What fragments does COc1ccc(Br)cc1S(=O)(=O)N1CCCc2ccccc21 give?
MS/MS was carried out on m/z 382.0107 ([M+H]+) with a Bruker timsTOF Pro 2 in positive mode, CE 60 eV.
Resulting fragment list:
117.0547: 33, 117.0583: 36, 118.0664: 116, 132.0811: 999, 133.0885: 671
CCS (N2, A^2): 170.4
